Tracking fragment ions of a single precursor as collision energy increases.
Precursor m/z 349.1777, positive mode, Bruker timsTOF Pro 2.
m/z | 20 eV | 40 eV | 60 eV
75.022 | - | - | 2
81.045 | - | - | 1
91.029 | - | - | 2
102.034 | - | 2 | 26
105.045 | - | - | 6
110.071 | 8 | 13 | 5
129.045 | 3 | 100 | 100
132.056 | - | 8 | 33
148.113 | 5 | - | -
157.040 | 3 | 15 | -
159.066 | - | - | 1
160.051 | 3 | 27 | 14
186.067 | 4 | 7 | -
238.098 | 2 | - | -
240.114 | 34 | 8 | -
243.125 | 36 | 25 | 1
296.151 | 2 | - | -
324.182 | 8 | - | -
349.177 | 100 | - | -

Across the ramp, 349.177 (C19H21N6O+) is the base peak at the low end and 129.045 (C8H5N2+) at the high end.
1. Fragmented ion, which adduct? [M+H]+
2. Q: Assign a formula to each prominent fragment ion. 243.125 C13H15N4O+, 240.114 C14H14N3O+, 157.040 C9H5N2O+, 132.056 C7H6N3+, 129.045 C8H5N2+, 110.071 C5H8N3+
3. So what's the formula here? C19H20N6O
4. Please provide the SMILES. CN(c1cccnn1)C1CCN(C(=O)c2cnc3ccccc3n2)CC1
5. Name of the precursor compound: N-methyl-N-[1-(quinoxaline-2-carbonyl)piperidin-4-yl]pyridazin-3-amine
